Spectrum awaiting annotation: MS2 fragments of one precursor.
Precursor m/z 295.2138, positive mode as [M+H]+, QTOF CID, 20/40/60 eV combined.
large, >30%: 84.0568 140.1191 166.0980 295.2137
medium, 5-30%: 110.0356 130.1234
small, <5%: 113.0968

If [M+H]+ is correct, the neutral compound is 295.2138 - 1.0073 = 294.2065 Da.
Candidate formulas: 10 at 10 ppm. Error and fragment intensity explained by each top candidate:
C8H26N10S +0.9 ppm, 86%
C13H31N2O3P -2.4 ppm, 100%
C15H26N4O2 +3.2 ppm, 100%
Tie-break: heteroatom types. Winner C15H26N4O2 (+3.2 ppm, RDBE 5); runner-up C13H31N2O3P needs more element kinds.
What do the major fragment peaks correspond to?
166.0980 C8H12N3O+, loss of C7H15NO
140.1191 C7H14N3+, loss of C8H13NO2
130.1234 C7H16NO+, loss of C8H11N3O
113.0968 C7H13O+, loss of C8H14N4O
110.0356 C4H4N3O+, loss of C11H23NO
84.0568 C3H6N3+, loss of C12H21NO2
All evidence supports C15H26N4O2 with the connectivity CCCCn1nccc1NC(=O)NC(C)C1CCOCC1.
